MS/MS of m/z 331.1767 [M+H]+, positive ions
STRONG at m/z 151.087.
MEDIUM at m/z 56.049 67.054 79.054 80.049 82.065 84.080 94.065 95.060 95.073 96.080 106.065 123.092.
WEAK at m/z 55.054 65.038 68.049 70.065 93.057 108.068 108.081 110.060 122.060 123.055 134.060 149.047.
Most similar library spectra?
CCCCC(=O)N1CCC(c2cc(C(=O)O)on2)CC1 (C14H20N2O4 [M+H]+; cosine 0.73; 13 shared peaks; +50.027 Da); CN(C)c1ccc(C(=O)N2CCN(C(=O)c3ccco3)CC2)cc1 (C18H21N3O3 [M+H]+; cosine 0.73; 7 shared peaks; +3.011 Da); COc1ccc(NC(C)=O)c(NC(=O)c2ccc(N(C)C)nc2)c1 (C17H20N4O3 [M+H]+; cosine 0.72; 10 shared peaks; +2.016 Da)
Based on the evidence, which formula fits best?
C17H22N4O3
Output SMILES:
COc1ccc(C)cc1NC(=O)N1CCC(c2cc(N)on2)CC1
Name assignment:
4-(5-AMINO-1,2-OXAZOL-3-YL)-N-(2-METHOXY-5-METHYLPHENYL)PIPERIDINE-1-CARBOXAMIDE
Which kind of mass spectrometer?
Orbitrap ID-X
Energy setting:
60% (normalized)
